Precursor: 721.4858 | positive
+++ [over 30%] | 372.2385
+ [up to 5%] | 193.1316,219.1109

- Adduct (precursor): [2M+Na]+
- Mass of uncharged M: 349.2478
- Which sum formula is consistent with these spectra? C18H31N5O2
- Predicted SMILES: n1c(C)c(CNC(=O)NC(C)C(=O)N2CCCCC2C)c(C)n1CC
- MS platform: Bruker timsTOF Pro 2
- Which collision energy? stepped 20/40/60 eV
- CCS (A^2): 267.8
